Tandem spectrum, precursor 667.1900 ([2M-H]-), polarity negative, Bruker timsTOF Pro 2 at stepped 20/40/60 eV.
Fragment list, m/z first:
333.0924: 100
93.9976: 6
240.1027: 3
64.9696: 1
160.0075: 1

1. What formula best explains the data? C16H18N2O4S
2. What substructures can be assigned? amide, sulfonamide, benzene ring, furan
3. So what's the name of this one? N-(4-methyl-2,3-dihydro-1H-inden-1-yl)-5-(methylsulfamoyl)furan-3-carboxamide
4. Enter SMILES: c1c(C(=O)NC2CCc3c(C)cccc32)coc1S(=O)(=O)NC
